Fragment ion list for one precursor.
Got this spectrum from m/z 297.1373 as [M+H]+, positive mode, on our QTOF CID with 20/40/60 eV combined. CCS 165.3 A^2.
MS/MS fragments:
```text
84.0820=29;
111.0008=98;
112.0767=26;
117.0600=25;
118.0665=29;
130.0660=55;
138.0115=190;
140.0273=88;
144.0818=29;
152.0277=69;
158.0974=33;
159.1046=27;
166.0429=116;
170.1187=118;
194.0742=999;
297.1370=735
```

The [M+H]+ assignment implies a neutral mass of 297.1373 - 1.0073 = 296.1300 Da.
formula_candidates=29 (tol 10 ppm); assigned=C15H21ClN2O2; error=+2.9 ppm; rdbe=6
What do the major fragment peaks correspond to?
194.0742 C11H13ClN+, loss of C4H9NO2
170.1187 C9H16NO2+, loss of C6H6ClN
166.0429 C9H9ClN+, loss of C6H13NO2
152.0277 C8H7ClN+, loss of C7H15NO2
140.0273 C7H7ClN+, loss of C8H15NO2
138.0115 C7H5ClN+, loss of C8H17NO2
111.0008 C6H4Cl+, loss of C9H18N2O2
Proposed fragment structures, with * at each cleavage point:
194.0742 *C1CCCN(c2ccccc2Cl)C1
170.1187 *CCCC(C*)NC(=O)C(C)OC
111.0008 *c1ccccc1Cl
Verdict: c1(Cl)ccccc1N1CCCC(NC(=O)C(C)OC)C1 (formula C15H21ClN2O2).
